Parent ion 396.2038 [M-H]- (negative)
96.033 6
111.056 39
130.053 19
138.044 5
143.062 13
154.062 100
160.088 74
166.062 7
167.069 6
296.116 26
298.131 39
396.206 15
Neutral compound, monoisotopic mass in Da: 397.2114. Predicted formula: C21H27N5O3. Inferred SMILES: Cc1nn(C)c(OCC2CCCCO2)c1C(=O)NCCc1ccc2cn[nH]c2c1. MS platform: Bruker timsTOF Pro 2. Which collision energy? 40 eV. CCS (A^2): 197.8.
